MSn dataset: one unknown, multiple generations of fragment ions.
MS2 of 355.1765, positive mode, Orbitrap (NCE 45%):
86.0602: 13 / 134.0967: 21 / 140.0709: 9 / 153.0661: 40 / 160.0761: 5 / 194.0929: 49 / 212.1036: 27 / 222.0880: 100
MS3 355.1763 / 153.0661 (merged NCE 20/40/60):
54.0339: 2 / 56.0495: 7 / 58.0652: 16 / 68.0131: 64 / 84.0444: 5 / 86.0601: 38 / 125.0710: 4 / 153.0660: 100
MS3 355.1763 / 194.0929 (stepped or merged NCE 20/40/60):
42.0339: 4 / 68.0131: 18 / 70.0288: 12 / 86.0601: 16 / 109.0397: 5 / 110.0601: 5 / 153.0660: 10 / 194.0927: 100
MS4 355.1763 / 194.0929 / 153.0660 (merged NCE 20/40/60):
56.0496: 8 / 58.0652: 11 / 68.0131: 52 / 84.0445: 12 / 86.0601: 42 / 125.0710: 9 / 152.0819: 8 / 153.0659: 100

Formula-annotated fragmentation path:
C19H23N4O3+, minus C10H11NO gives C9H12N3O2+, minus C2H3N gives C7H9N2O2+
Determine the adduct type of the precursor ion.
[M+H]+
Neutral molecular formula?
C19H22N4O3
Molecule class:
Organoheterocyclic compounds > Indoles and derivatives
SMILES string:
CC1Cc2ccccc2N1C(=O)Cc1nc(=O)cc(N2CCOCC2)[nH]1
